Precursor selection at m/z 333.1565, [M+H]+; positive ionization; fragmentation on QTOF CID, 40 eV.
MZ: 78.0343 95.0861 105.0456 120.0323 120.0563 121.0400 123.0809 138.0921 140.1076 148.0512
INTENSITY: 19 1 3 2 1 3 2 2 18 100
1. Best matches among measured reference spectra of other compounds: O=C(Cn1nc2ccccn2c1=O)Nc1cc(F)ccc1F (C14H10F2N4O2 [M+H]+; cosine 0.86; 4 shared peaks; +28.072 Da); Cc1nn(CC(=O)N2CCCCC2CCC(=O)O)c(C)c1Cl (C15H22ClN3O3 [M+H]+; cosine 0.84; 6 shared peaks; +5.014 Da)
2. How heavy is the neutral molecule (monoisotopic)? 332.1485
3. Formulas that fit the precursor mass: C16H20N4O4 (+2.3 ppm), C14H22F2N4OS (+3.0 ppm), C11H26FN2O6P (-6.1 ppm), C16H23ClF2N2O (+7.6 ppm); 48 CHNOPSFCl formulas within 10 ppm
4. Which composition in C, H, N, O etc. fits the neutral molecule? C16H20N4O4
5. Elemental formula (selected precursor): C16H21N4O4+
6. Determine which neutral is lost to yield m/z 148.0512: C9H15NO3
7. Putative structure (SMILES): O=C(O)CCC1CCCCN1C(=O)Cn1nc2ccccn2c1=O
